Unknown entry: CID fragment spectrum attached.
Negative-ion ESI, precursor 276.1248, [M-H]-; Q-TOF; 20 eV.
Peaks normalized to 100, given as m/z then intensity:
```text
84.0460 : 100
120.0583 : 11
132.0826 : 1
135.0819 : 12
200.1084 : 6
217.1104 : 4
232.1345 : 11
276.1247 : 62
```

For [M-H]- the neutral molecule weighs 276.1248 + 1.0073 = 277.1321.
Neutral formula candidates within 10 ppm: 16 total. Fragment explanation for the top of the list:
C15H19NO4 +2.4 ppm, 97%
C9H20N5O3P +6.1 ppm, 92%
C13H16FN5O -6.5 ppm, 92%
C8H16FN7O3 +8.0 ppm, 89%
Fragment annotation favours C15H19NO4, with a +2.4 ppm error and RDBE of 7.
Product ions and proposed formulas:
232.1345 C14H18NO2-, loss of carbon dioxide (CO2)
200.1084 C13H14NO-, loss of C2H4O3
135.0819 C9H11O-, loss of C6H7NO3
120.0583 C8H8O-, loss of C7H10NO3
84.0460 C4H6NO-, loss of C11H12O3
Pieces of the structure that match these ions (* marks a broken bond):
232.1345 *C1(C(=O)NCCc2cc(C)ccc2OC)CC1
200.1084 *c1ccc(C)cc1CCNC(=O)C1(*)CC1
135.0819 *Cc1cc(C)ccc1OC
120.0583 *c1cc(C)ccc1OC
The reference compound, COc1ccc(C)cc1CCNC(=O)C1(C(=O)O)CC1, has the formula C15H19NO4.
